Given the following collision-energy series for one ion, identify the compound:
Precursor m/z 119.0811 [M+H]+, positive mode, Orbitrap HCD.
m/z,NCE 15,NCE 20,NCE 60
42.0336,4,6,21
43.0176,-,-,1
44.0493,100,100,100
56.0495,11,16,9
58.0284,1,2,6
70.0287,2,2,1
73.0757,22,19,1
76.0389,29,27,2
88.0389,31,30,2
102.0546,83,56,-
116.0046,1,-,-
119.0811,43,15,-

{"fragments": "102.0546 C4H8NO2+; 88.0389 C3H6NO2+; 76.0389 C2H6NO2+; 73.0757 C3H9N2+; 56.0495 C3H6N+; 44.0493 C2H6N+; 42.0336 C2H4N+", "formula": "C4H10N2O2", "class": "Organic acids and derivatives > Carboxylic acids and derivatives", "np_class": "Amino acids and Peptides; Small peptides", "name": "alpha-Amino-beta-methylaminopropionic acid", "smiles": "CNCC(N)C(=O)O", "main_family": "Cycadaceae"}
